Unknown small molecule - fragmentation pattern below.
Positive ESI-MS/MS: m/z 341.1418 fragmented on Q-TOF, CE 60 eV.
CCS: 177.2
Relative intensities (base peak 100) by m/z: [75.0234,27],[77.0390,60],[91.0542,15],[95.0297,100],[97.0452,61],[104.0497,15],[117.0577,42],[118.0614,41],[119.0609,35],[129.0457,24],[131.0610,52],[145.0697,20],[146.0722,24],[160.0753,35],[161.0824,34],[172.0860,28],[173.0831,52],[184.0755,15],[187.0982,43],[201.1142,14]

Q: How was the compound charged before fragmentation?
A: [M+H]+
Q: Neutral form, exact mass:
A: 340.1336
Q: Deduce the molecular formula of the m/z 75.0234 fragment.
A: C6H3+
Q: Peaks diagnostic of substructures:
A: 77.0390 = phenyl
Q: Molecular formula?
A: C18H17FN4O2
Q: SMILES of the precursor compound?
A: CCn1cnnc1-c1ccccc1NC(=O)COc1ccccc1F
